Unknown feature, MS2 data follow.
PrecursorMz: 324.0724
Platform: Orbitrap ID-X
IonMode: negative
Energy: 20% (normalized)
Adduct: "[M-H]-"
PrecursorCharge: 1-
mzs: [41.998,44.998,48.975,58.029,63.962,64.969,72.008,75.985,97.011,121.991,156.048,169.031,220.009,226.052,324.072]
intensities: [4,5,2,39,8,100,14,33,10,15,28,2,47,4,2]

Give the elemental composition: C15H19NO3S2. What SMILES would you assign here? Cc1ccsc1C(O)CNS(=O)(=O)CCc1ccccc1.
